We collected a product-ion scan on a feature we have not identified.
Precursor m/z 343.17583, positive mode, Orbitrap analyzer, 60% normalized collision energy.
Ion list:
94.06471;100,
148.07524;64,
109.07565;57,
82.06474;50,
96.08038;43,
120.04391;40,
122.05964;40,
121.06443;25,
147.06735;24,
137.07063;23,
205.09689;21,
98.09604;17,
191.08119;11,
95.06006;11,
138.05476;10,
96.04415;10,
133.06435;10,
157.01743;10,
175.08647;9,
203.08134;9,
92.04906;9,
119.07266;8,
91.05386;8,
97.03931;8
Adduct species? [M+H]+. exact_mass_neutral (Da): 342.1692. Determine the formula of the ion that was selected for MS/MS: C18H23N4O3+. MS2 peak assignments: 148.07524 C9H10NO+, 137.07063 C7H9N2O+, 122.05964 C7H8NO+, 120.04391 C7H6NO+, 109.07565 C6H9N2+, 96.08038 C6H10N+, 94.06471 C6H8N+, 82.06474 C5H8N+. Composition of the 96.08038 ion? C6H10N+. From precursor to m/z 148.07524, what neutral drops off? C9H13N3O2. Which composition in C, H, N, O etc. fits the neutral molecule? C18H22N4O3. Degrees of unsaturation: 10. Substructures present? amide, benzene ring. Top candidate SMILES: CCC(=NNC(=O)Cc1cccn1C)c1ccc(OCC(N)=O)cc1.
